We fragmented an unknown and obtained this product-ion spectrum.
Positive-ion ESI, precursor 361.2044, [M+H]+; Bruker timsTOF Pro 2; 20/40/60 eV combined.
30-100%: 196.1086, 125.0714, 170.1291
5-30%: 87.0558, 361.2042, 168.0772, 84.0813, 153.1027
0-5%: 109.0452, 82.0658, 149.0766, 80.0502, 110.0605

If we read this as [M+H]+, the neutral should be 361.2044 - 1.0073 = 360.1971 Da.
Accurate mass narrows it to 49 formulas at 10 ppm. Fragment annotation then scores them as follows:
C16H26F2N4O3 -0.5 ppm, 99%
C19H25FN4O2 +2.7 ppm, 99%
C16H29FN4O2S -6.7 ppm, 99%
C16H26F2N4O3 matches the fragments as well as C19H25FN4O2; still, the formula is C19H25FN4O2 (+2.7 ppm, RDBE 9).
Candidate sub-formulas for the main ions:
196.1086 C9H14N3O2+, loss of C10H12FN
170.1291 C8H16N3O+, loss of C11H10FNO
168.0772 C7H10N3O2+, loss of C12H16FN
125.0714 C6H9N2O+, loss of C13H17FN2O
87.0558 C3H7N2O+, loss of C16H19FN2O
Substructure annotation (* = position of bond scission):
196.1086 *C(=O)N1CCC(N2CCNC2=O)CC1
170.1291 *N1CCC(N2CCNC2=O)CC1
87.0558 *N1CCNC1=O
This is 4-(2-oxoimidazolidin-1-yl)-N-[(1r,3r)-3-(2-fluorophenyl)cyclobutyl]piperidine-1-carboxamide (C19H25FN4O2): O=C(NC1CC(c2ccccc2F)C1)N1CCC(N2CCNC2=O)CC1
